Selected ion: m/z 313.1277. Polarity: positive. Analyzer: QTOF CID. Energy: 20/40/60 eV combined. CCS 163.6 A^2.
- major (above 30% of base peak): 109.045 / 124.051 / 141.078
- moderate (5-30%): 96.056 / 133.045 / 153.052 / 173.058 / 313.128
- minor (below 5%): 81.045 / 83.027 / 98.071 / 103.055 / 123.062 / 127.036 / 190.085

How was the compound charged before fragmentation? [M+H]+
Formulas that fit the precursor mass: C11H16F4N4O2 (-1.7 ppm), C14H15F3N4O (+2.0 ppm), C14H21ClN4S (+9.2 ppm); 43 CHNOPSFCl formulas within 10 ppm
Which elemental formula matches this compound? C14H15F3N4O
Formula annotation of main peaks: 173.058 C9H8F3+, 141.078 C5H9N4O+, 124.051 C5H6N3O+
Which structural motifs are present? urea; benzene ring; pyrazole; trifluoromethyl
Putative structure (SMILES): c1cccc(C(C)(NC(=O)Nc2ccn(C)n2)C(F)(F)F)c1
